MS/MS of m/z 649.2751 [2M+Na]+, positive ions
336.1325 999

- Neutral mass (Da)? 313.1426
- Neutral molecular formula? C17H19N3O3
- Which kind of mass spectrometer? Bruker timsTOF Pro 2
- CE: 40 eV
- Collision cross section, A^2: 254.3
